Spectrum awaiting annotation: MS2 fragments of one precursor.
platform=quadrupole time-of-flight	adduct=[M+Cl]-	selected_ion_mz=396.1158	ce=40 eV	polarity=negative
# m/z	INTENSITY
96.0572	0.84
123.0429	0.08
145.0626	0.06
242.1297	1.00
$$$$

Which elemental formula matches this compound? C18H23N3O3S
Putative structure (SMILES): Cc1cccc(CCC(=O)Nc2cc(C)nn2C2CCS(=O)(=O)C2)c1
